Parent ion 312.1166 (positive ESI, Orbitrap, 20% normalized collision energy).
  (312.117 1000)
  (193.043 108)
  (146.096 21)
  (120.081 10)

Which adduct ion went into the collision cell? [M+H]+. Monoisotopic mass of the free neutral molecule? 311.1092. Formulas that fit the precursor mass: C17H17N3OS (+0.3 ppm), C14H18FN3O2S (-3.4 ppm), C14H15F2N3O3 (+3.8 ppm), C12H12F3N7 (-4.2 ppm), C14H15F6N (-5.0 ppm); 17 CHNOPSFCl formulas within 5 ppm. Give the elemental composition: C17H17N3OS. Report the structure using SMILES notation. Oc1ccc2nc(N3CCN(c4ccccc4)CC3)sc2c1.
